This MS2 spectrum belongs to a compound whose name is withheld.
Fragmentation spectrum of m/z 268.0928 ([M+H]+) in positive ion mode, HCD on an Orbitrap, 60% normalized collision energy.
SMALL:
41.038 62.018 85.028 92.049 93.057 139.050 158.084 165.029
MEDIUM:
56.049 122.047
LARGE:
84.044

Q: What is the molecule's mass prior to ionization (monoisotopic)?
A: 267.0855
Q: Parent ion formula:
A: C11H14N3O5+
Q: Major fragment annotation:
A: 122.047 C6H6N2O+, 84.044 C4H6NO+, 56.049 C3H6N+
Q: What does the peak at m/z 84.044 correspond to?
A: C4H6NO+
Q: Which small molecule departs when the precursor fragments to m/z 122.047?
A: C5H8NO4
Q: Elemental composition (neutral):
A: C11H13N3O5
Q: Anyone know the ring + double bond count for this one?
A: 7
Q: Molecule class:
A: Carboxylic acids and derivatives / Amino acids, peptides, and analogues
Q: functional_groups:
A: carboxylic acid, amide, primary amine, nitro, benzene ring
Q: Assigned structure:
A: c1(NC(=O)CCC(N)C(=O)O)ccc([N+](=O)[O-])cc1
